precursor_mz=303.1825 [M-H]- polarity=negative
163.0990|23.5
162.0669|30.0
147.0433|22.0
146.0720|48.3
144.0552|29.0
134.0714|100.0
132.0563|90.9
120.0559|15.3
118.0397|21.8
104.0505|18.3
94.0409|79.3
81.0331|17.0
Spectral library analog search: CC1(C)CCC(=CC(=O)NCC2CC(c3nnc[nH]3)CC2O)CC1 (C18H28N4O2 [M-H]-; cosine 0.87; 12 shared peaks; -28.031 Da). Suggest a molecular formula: C16H24N4O2. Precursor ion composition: C16H23N4O2-. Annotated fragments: 134.0714 C7H8N3-, 132.0563 C7H6N3-, 94.0409 C4H4N3-. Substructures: amide; alcohol. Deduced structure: C1C(c2nnc[nH]2)CC(CNC(=O)C(C)=C2CCCC2)C1O. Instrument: Bruker timsTOF Pro 2. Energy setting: 60 eV. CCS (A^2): 178.3.
